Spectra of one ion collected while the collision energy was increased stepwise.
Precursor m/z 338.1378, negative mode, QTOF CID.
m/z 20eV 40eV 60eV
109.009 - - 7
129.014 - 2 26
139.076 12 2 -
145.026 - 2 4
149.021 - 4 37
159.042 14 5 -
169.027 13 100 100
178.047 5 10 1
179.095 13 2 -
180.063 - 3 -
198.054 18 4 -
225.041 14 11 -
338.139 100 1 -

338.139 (C18H19F3NO2-) is most intense at low collision energy but is overtaken by 169.027 (C9H4F3-) at high collision energy.
Question: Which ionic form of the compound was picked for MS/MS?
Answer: [M-H]-
Question: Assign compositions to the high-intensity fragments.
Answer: 225.041 C11H6F3NO-; 198.054 C10H7F3N-; 179.095 C10H13NO2-; 169.027 C9H4F3-; 149.021 C9H3F2-; 139.076 C8H11O2-; 129.014 C9H2F-
Question: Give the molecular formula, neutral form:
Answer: C18H20F3NO2
Question: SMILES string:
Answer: O=C(CC1CCCCC1O)NCC#Cc1ccc(C(F)(F)F)cc1
